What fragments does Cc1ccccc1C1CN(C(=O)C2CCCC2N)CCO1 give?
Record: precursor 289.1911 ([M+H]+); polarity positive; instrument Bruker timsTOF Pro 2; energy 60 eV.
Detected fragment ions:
84.082:29 91.055:91 105.071:60 115.055:86 116.062:50 117.068:100 118.065:26 119.074:23 119.087:14 128.063:45 130.066:49 132.081:27 133.090:48 144.081:24
